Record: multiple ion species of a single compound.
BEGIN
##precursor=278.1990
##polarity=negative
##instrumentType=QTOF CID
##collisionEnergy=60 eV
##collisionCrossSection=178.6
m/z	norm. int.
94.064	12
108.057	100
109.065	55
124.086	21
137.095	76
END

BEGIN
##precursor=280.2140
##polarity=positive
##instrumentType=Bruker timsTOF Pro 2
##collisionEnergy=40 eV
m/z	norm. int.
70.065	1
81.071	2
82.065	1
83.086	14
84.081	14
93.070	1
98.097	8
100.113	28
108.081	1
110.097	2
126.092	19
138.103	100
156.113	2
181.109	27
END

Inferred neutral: 279.2063 from 278.1990 as [M-H]-; 279.2067 from 280.2140 as [M+H]+
Q: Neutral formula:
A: C14H25N5O
Q: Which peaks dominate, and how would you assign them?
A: from the [M+H]+ precursor, 181.109 C8H13N4O+, 138.103 C7H12N3+, 126.092 C7H12NO+, 100.113 C6H14N+, 83.086 C6H11+
Q: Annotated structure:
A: CC1CCCN(C(=O)NCc2n[nH]c(C(C)(C)C)n2)C1
